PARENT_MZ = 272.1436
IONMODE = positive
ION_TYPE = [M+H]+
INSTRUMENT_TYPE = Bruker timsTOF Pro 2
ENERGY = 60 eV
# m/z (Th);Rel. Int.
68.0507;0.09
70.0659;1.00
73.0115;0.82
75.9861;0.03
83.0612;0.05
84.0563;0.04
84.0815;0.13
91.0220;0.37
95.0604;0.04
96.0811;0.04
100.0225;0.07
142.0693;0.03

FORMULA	C12H21N3O2S
SMILES	CCCc1nc(CN2CC(C)S(=O)C(C)C2)no1
